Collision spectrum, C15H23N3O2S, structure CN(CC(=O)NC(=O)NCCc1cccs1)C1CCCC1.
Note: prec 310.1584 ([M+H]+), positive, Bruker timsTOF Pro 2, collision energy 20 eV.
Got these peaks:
M/Z	I	ion
112.113	3	C7H14N+
115.051	7	C4H7N2O2+
157.134	9	C8H17N2O+
183.114	100	C9H15N2O2+
310.159	9	C15H24N3O2S+
